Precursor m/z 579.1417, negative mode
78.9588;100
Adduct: [M-H]-
Candidate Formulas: C33H20N6O5 (-0.9 ppm), C23H26FN6O9P (+1.2 ppm), C29H32F3O3PS2 (+1.2 ppm), C20H30ClF5N6O2S2 (+1.6 ppm), C23H34F5O5PS2 (-2.7 ppm); 428 CHNOPSFCl formulas within 5 ppm
Formula: C23H26FN6O9P
Fragments: 78.9588 O3P-
Class: Aniline and substituted anilines
Smiles: COc1cc(Nc2ncc(F)c(Nc3ccc4c(n3)N(COP(=O)(O)O)C(=O)C(C)(C)O4)n2)cc(OC)c1OC
Name: Fostamatinib
Instrument: Orbitrap ID-X
Collision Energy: 30% (normalized)
